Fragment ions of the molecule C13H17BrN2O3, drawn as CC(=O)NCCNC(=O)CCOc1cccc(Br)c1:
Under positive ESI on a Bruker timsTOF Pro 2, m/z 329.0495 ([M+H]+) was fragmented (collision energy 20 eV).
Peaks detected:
mz:85.077 y:22
mz:86.061 y:63
mz:98.061 y:5
mz:103.087 y:28
mz:184.961 y:3
mz:226.971 y:8
mz:269.029 y:66
mz:270.013 y:100
mz:287.040 y:37
mz:311.041 y:11
mz:329.051 y:26
